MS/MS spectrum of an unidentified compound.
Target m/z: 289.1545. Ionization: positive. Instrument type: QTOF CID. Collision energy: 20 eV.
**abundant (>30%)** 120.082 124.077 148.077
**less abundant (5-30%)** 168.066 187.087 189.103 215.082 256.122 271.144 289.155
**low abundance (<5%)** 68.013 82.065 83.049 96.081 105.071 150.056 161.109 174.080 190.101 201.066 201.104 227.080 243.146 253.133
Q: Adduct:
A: [M+H]+
Q: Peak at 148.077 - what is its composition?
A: C9H10NO+
Q: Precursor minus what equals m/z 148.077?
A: C7H11NO2
Q: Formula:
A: C16H20N2O3
Q: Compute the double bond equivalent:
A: 8
Q: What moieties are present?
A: amide; alcohol; benzene ring
Q: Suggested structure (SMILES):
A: Cc1ccc(NC(=O)c2cc(CCC(C)O)on2)c(C)c1
Q: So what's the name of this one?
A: N-(2,4-dimethylphenyl)-5-(3-hydroxybutyl)-1,2-oxazole-3-carboxamide
